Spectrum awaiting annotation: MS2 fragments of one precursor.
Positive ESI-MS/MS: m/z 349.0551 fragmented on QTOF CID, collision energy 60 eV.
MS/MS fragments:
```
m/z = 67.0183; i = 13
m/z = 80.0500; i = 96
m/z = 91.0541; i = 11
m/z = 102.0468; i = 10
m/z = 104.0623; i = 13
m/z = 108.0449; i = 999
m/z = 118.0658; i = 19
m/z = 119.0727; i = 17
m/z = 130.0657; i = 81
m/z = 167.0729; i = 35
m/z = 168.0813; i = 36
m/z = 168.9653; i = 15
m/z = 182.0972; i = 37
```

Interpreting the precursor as [M+H]+ gives M = 349.0551 - 1.0073, i.e. 348.0478 Da.
The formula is C16H17BrN2O2 (+1.4 ppm, RDBE 9).
Main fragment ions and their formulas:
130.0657 C9H8N+, loss of C7H10BrNO2
108.0449 C6H6NO+, loss of C10H12BrNO
80.0500 C5H6N+, loss of C11H12BrNO2
Record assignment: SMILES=Cc1[nH]ccc1C(=O)N1CCOC(c2ccccc2Br)C1; formula=C16H17BrN2O2
